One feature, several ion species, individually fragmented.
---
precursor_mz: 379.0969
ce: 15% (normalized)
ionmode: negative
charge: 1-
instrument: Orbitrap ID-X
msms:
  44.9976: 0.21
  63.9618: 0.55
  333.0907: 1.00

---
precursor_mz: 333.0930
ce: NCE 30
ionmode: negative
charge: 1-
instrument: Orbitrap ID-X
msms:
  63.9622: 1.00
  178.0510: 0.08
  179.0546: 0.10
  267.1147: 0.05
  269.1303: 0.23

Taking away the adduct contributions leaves 334.0987 from 379.0969 as [M+HCOO]-, 334.1003 from 333.0930 as [M-H]-.
{"formula": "C16H18N2O4S", "fragments": "from the [M+HCOO]- precursor, 333.0907 C16H17N2O4S-; 63.9618 O2S-", "smiles": "Cc1cc(C(=O)Nc2ccc(N3CCCS3(=O)=O)cc2)c(C)o1"}
